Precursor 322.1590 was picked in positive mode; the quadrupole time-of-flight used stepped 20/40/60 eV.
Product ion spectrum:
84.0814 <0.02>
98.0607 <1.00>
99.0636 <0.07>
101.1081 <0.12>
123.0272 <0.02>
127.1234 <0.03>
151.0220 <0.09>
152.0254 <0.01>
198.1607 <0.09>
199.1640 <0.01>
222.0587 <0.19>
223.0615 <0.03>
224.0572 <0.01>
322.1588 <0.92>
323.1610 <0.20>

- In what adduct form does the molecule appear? [M+H]+
- Exact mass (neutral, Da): 321.1511
- Which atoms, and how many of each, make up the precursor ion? C16H24N3O2S+
- Which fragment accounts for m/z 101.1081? C5H13N2+
- What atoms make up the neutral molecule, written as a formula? C16H23N3O2S
- Top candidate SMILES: CN1CCN(CCNC(=O)C2CSc3ccccc3O2)CC1
- Identified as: N-[2-(4-methylpiperazin-1-yl)ethyl]-2,3-dihydro-1,4-benzoxathiine-2-carboxamide
